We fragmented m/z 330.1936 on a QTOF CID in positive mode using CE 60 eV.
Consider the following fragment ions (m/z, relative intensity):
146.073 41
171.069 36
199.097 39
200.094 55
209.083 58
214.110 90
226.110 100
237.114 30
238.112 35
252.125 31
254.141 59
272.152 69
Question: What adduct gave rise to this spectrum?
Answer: [M+H]+
Question: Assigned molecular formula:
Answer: C17H23N5O2
Question: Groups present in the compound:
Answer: alcohol, pyridine, piperidine, pyrimidine
Question: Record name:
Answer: 1-[5-(6-{[(2S)-1-hydroxypropan-2-yl]amino}pyridin-3-yl)pyrimidin-2-yl]piperidin-3-ol
Question: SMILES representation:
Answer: CC(CO)Nc1ccc(-c2cnc(N3CCCC(O)C3)nc2)cn1
